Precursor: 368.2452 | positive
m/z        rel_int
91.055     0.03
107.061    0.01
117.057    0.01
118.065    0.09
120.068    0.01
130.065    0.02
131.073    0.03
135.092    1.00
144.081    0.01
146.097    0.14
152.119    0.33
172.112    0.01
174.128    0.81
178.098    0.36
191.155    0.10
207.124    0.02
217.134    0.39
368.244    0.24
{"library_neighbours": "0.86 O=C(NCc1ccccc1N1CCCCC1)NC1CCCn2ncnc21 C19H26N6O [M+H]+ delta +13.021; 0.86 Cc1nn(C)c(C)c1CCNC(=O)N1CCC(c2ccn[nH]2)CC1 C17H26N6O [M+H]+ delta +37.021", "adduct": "[M+H]+", "formula": "C21H29N5O", "fragments": "217.134 C13H17N2O+; 178.098 C9H12N3O+; 174.128 C12H16N+; 152.119 C8H14N3+; 135.092 C8H11N2+", "smiles": "O=C(NCc1cn2c(n1)CCCC2)NCc1ccccc1N1CCCCC1", "name": "3-({5H,6H,7H,8H-imidazo[1,2-a]pyridin-2-yl}methyl)-1-{[2-(piperidin-1-yl)phenyl]methyl}urea", "instrument": "Bruker timsTOF Pro 2", "collision_energy": "stepped 20/40/60 eV", "ccs": "191.8"}
